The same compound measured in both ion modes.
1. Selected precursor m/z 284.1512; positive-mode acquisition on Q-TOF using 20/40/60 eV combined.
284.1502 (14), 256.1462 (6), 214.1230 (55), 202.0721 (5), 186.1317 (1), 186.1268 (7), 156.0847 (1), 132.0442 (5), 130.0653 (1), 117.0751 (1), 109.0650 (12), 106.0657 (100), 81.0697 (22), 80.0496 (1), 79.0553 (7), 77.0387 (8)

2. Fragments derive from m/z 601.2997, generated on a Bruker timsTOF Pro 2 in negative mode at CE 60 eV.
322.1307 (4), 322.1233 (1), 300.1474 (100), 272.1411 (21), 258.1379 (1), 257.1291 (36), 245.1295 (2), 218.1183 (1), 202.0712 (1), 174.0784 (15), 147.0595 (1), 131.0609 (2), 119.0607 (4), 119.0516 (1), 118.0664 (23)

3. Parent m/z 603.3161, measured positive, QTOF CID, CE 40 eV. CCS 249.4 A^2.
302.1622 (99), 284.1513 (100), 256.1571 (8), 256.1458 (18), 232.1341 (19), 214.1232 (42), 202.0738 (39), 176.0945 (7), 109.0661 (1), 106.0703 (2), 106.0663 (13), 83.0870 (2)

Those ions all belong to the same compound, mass 301.1545 from 284.1512 as [M+H-H2O]+, 301.1535 from 601.2997 as [2M-H]-, 301.1544 from 603.3161 as [2M+H]+.
Formula	C15H19N5O2
Fragments	from the [2M-H]- precursor, 300.1474 C15H18N5O2-; 174.0784 C8H8N5-; 118.0664 C8H8N-
Smiles	O=C(Nc1ccc(Cc2nnn[nH]2)cc1)C1(O)CCCCC1
